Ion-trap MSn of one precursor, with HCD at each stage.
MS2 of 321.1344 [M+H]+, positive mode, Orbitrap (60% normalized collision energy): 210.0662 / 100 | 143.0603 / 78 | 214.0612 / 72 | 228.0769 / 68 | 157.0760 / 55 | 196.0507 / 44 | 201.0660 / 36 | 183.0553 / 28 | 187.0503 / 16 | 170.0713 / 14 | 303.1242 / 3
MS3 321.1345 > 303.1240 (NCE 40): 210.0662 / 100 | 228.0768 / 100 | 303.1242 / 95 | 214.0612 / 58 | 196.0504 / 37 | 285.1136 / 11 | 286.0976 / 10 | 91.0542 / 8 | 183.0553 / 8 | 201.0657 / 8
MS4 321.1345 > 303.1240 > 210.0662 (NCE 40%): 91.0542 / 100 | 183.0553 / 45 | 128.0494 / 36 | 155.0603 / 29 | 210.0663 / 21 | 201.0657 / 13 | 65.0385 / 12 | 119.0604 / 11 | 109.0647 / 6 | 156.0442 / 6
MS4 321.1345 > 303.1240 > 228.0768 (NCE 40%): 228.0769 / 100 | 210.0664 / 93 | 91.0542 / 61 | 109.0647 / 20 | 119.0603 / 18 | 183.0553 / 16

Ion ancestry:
C18H17N4O2+ -(H2O)-> C18H15N4O+ -(C6H7N)-> C12H8N3O+
- Predicted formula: C18H16N4O2
- Assigned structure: Cc1ccc(NC(=O)c2[nH]cnc2C(=O)Nc2ccccc2)cc1
